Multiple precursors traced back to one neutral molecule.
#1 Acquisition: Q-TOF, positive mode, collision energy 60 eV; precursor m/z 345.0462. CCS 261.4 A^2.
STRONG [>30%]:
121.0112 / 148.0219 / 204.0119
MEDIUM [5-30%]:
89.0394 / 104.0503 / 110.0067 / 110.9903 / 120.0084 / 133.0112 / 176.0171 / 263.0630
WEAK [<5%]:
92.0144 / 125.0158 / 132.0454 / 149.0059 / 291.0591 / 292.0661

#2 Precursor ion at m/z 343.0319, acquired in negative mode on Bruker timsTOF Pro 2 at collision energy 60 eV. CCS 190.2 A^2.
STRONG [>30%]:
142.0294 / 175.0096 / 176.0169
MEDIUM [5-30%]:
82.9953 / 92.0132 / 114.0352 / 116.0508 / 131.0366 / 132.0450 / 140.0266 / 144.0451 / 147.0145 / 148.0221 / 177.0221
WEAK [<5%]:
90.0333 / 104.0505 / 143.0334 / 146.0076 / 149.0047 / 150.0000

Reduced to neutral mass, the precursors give 344.0389 from 345.0462 as [M+H]+; 344.0392 from 343.0319 as [M-H]-.
State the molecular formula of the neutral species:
C17H13ClN2O2S
Fragment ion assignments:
from the [M+H]+ precursor, 263.0630 C16H11N2S+; 204.0119 C10H6NO2S+; 148.0219 C8H6NS+; 120.0084 C6H2NO2+; 104.0503 C7H6N+
Putative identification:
N-(4-chloro-2-methylphenyl)-2-oxo-6-(thiophen-2-yl)-1,2-dihydropyridine-3-carboxamide
Molecular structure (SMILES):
Cc1cc(Cl)ccc1NC(=O)c1ccc(-c2cccs2)[nH]c1=O
